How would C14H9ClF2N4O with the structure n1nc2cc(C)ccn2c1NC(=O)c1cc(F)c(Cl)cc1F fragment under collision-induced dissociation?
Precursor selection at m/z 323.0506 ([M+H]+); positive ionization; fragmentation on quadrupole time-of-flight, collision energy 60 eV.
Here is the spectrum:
Major (> 30 %): m/z 146.9811,174.9760
Moderate (5–30 %): m/z 80.0501,93.0579,96.9844,112.0123,174.9876
Minor (≤ 5 %): m/z 107.0607,108.0687,144.9857,149.0819
